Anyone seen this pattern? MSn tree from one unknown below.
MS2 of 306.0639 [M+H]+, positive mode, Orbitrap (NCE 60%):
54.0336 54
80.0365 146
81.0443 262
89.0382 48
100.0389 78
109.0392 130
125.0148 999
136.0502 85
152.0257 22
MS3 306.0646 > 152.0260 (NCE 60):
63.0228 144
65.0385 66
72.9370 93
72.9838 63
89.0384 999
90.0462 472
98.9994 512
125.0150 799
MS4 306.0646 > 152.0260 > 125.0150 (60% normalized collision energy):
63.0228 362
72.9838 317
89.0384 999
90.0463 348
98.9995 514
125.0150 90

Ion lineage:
C14H13ClN3O3+ -(C6H6N2O3)-> C8H7ClN+ -(CHN)-> C7H6Cl+
formula: C14H12ClN3O3
smiles: O=C(O)CN(Cc1ccc(Cl)cc1)C(=O)c1ccnnc1
